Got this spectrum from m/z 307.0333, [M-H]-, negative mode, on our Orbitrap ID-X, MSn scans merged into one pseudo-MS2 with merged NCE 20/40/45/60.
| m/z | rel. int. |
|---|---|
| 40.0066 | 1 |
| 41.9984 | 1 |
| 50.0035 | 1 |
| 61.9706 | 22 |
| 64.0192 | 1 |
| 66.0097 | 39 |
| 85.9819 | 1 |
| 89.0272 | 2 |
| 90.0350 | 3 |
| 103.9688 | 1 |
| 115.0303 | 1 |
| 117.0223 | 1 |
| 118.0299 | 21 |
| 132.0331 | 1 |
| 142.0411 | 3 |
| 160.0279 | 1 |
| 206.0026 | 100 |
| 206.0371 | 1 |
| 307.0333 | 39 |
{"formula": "C12H12N4O2S2", "name": "N-(5-propyl-1,3,4-thiadiazol-2-yl)-1,2-benzothiazol-3-amine 1,1-dioxide", "smiles": "CCCc1nnc(NC2=NS(=O)(=O)c3ccccc32)s1"}
